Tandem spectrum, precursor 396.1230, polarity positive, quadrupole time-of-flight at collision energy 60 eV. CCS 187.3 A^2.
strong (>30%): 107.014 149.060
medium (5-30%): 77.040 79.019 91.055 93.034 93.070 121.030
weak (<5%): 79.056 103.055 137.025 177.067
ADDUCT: [M+H]+
FORMULA: C17H21N3O6S
SMILES: Cc1noc(C2CCC(CNS(=O)(=O)c3ccc4c(c3)OCCCO4)O2)n1
